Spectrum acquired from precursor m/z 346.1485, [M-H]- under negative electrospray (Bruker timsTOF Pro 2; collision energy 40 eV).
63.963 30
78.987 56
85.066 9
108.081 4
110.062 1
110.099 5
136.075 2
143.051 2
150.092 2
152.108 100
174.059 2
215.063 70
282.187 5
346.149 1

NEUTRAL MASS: 347.1555
FORMULA: C19H25NO3S
FRAGMENTS: 215.063 C9H13NO3S-, 152.108 C9H14NO-, 110.099 C7H12N-, 108.081 C7H10N-, 78.987 CH3O2S-, 63.963 O2S-
SMILES: O=C(CS(=O)(=O)C1CCCc2ccccc21)NC(C1CC1)C1CC1
